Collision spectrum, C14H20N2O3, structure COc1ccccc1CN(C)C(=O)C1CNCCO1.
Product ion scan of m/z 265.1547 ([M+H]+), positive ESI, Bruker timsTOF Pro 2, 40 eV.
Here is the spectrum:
121.066 39
93.071 9
91.055 100
